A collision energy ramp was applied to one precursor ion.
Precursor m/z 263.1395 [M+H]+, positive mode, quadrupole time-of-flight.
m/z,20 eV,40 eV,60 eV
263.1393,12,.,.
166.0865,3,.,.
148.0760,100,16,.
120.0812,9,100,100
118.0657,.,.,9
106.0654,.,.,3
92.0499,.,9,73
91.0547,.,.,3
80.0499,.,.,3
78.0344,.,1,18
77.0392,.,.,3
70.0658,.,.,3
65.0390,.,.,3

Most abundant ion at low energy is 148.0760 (C9H10NO+); at high energy it is 120.0812 (C8H10N+).
Formula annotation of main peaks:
148.0760 C9H10NO+, 120.0812 C8H10N+, 92.0499 C6H6N+, 78.0344 C5H4N+
Neutral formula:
C14H18N2O3
Deduced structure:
O=C(O)C1CCCN1C(=O)CCCc1ccccn1
